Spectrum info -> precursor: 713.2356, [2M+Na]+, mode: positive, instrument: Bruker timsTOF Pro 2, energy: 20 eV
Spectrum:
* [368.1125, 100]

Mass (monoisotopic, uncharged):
345.1226
What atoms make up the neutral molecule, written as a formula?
C19H15N5O2
Assign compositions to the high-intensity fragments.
368.1125 C19H15N5NaO2+
